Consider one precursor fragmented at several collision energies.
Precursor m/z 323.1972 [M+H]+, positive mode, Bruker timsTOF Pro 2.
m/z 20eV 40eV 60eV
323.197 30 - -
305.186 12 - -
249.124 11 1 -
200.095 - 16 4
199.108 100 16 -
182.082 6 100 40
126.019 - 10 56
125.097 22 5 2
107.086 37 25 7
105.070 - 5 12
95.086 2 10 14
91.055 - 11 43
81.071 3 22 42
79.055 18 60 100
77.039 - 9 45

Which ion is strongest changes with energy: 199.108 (C9H15N2O3+) at the low end, 79.055 (C6H7+) at the high end.
1. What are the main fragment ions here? 305.186 C17H25N2O3+, 249.124 C13H17N2O3+, 200.095 C12H12N2O+, 199.108 C9H15N2O3+, 182.082 C9H12NO3+, 126.019 C5H4NO3+, 125.097 C8H13O+, 107.086 C8H11+
2. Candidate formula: C17H26N2O4
3. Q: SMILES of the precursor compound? C(=O)(NC1CCOC12CCCC2)c1cc(COC(C)(C)C)on1
4. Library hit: 5-[(tert-butoxy)methyl]-N-{1-oxaspiro[4.4]nonan-4-yl}-1,2-oxazole-3-carboxamide
